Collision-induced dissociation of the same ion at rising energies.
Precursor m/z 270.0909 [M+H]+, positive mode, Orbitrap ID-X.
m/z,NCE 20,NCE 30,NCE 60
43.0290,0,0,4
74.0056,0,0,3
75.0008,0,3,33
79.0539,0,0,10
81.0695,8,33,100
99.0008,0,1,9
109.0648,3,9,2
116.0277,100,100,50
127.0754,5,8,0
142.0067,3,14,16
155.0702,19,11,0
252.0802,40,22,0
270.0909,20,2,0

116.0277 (C3H6N3S+) dominates at low energy and 81.0695 (C6H9+) at high energy.
Fragments	252.0802 C11H14N3O2S+; 155.0702 C8H11O3+; 142.0067 C4H4N3OS+; 116.0277 C3H6N3S+; 81.0695 C6H9+; 79.0539 C6H7+
Formula	C11H15N3O3S
Smiles	Cc1nnc(NC(=O)C2CCCCC2C(=O)O)s1
